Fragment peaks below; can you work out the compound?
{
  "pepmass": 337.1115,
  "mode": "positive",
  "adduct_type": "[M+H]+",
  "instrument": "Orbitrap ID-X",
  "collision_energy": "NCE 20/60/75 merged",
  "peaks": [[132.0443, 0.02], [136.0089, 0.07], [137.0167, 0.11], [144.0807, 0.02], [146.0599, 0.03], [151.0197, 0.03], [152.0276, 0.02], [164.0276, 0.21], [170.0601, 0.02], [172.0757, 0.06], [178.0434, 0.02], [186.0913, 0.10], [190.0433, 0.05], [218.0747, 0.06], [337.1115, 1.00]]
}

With [M+H]+ as the ion type, we get M = 337.1115 - 1.0073 = 336.1042.
Got 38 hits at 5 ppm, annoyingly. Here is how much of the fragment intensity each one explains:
C8H20ClF2N6O2P +0.1 ppm, 94%
C18H16N4OS -0.8 ppm, 100%
C7H16ClF3N8O2 +1.6 ppm, 91%
C15H17FN4O2S -4.2 ppm, 100%
Coverage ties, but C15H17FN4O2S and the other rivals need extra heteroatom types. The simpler C18H16N4OS is right (-0.8 ppm; RDBE 13).
Main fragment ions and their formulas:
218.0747 C11H12N3S+, loss of C7H5NO
190.0433 C9H8N3S+, loss of C9H9NO
186.0913 C12H12NO+, loss of C6H5N3S
172.0757 C11H10NO+, loss of C7H7N3S
164.0276 C7H6N3S+, loss of C11H11NO
137.0167 C6H5N2S+, loss of C12H12N2O
136.0089 C6H4N2S+, loss of C12H13N2O
Fragmentation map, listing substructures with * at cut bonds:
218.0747 *C1CCCN(c2nc3cnccc3s2)C1
186.0913 *CCCC(C*)c1nc2ccccc2o1
137.0167 *c1nc2cnccc2s1
136.0089 *c1nc2cnccc2s1
These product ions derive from c1ccc2oc(C3CCCN(c4nc5cnccc5s4)C3)nc2c1, molecular formula C18H16N4OS.
